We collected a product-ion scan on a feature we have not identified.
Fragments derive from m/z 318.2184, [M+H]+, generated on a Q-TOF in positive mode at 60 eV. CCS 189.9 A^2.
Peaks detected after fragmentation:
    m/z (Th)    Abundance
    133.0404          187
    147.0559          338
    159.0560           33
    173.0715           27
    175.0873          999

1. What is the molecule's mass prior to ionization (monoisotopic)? 317.2103
2. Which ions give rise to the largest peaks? 175.0873 C10H11N2O+, 159.0560 C9H7N2O+, 147.0559 C8H7N2O+, 133.0404 C7H5N2O+
3. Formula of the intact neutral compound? C18H27N3O2
4. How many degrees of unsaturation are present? 7
5. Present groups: urea, pyridine, pyrrolidine
6. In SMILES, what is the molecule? CC(C)COC1CCN(C(=O)Nc2cnc3c(c2)CCCC3)C1
